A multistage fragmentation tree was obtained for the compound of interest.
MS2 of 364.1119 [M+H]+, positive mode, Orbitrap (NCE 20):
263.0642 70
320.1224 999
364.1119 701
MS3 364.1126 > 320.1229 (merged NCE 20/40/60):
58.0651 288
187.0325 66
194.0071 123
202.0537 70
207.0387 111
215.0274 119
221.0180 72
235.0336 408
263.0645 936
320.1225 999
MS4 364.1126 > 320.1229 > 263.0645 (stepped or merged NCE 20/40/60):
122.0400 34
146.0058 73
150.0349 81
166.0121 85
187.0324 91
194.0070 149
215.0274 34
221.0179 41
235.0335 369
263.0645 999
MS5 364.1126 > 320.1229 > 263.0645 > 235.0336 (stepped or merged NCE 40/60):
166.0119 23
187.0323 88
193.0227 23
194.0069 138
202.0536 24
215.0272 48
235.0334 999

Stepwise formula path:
C17H19FN3O3S+ -(CO2)-> C16H19FN3OS+ -(C3H7N)-> C13H12FN2OS+ -(C2H4)-> C11H8FN2OS+
So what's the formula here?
C17H18FN3O3S
Identify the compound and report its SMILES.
CN1CCN(c2c(F)cc3c(=O)c(C(=O)O)cn4c3c2SCC4)CC1
Assigned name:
Rufloxacin
